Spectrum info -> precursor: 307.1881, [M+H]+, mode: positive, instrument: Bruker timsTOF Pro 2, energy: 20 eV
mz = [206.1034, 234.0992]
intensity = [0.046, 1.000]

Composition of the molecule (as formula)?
C14H22N6O2
Which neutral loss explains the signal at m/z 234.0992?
C4H11N
Which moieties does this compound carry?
amide; pyrazole; pyrimidine
Can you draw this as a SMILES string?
CCN(CC(=O)NC(C)(C)C)c1nc2c(cnn2C)c(=O)[nH]1
